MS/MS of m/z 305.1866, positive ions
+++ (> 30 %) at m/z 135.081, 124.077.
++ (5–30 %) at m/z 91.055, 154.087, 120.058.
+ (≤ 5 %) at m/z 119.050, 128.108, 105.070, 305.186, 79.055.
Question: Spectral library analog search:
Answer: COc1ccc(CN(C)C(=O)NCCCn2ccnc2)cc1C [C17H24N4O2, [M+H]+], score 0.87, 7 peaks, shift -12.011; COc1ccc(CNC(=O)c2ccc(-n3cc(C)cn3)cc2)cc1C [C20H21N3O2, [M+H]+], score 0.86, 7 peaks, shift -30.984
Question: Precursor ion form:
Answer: [M+H]+
Question: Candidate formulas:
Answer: C10H24N8OS (-0.2 ppm), C14H25FN2O4 (-1.7 ppm), C17H24N2O3 (+2.1 ppm), C12H22F2N6O (-9.8 ppm); 15 CHNOPSFCl formulas within 10 ppm
Question: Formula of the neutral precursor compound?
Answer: C17H24N2O3
Question: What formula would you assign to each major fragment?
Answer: 154.087 C8H12NO2+, 135.081 C9H11O+, 124.077 C7H10NO+, 120.058 C8H8O+, 91.055 C7H7+
Question: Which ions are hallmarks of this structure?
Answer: 91.055 = benzyl/tropylium
Question: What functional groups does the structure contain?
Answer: methoxy; urea; benzene ring; morpholine
Question: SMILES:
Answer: C1(C2COCCN2C(=O)NCc2ccc(OC)c(C)c2)CC1
Question: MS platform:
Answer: Bruker timsTOF Pro 2
Question: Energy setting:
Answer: 20/40/60 eV combined
Question: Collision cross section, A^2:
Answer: 175.8
